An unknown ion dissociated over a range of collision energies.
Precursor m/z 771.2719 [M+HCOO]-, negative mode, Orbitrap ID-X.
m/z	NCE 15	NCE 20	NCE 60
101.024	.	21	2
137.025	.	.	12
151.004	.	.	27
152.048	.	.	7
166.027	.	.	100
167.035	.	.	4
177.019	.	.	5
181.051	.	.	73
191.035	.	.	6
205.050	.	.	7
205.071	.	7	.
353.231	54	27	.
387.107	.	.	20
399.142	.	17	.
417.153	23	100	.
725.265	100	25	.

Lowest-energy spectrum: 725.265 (C34H45O17-) on top. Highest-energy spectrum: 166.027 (C8H6O4-) on top.
Fragmentation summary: 725.265 C34H45O17-; 417.153 C22H25O8-; 399.142 C22H23O7-; 387.107 C20H19O8-; 181.051 C9H9O4-; 166.027 C8H6O4-; 137.025 C7H5O3-; 101.024 C4H5O3-. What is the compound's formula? C34H46O17. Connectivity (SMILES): COc1cc(C2OCC3C(c4cc(OC)c(OC5OC(CO)C(O)C(O)C5OC5OC(C)C(O)C(O)C5O)c(OC)c4)OCC23)cc(OC)c1O.
